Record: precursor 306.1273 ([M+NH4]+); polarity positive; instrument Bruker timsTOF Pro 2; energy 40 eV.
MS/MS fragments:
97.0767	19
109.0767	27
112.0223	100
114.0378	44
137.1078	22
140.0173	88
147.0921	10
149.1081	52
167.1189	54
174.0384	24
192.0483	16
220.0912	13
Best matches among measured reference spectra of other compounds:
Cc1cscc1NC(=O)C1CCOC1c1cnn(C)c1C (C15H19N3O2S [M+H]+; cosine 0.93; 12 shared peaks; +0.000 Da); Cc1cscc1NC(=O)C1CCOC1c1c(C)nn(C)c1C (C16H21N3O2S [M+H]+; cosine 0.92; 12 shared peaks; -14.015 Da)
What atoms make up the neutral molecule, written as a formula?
C15H16N2O2S
Give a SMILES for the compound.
c1c(O)ccc(NC(=O)CCSc2ccccn2)c1C
